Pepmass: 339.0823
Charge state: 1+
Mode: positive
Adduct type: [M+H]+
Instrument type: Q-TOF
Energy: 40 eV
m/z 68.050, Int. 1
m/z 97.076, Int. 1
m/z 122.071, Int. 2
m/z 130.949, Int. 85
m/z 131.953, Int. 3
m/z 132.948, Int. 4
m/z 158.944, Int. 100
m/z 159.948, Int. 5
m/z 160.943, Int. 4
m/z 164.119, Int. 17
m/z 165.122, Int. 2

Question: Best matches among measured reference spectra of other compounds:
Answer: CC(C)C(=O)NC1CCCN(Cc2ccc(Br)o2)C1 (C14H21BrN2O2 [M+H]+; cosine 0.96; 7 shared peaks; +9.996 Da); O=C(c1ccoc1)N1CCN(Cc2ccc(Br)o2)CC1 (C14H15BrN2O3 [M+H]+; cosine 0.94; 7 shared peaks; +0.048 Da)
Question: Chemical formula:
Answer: C14H19BrN4O
Question: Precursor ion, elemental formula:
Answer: C14H20BrN4O+
Question: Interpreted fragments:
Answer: 164.119 C9H14N3+, 158.944 C5H4BrO+, 130.949 C4H4Br+
Question: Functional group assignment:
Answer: secondary amine; furan; aryl bromide
Question: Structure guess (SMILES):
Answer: CC(C)c1nc2n(n1)CCCC2NCc1ccc(Br)o1
